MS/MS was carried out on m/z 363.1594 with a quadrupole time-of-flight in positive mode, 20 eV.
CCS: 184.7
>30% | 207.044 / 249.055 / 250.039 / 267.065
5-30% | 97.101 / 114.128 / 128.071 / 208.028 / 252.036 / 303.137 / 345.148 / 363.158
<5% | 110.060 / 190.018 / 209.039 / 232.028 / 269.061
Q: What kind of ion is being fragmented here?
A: [M+H]+
Q: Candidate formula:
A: C15H26N2O6S
Q: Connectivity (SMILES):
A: CC1CCC(NS(=O)(=O)CC(=O)N2CCOC(CC(=O)O)C2)CC1
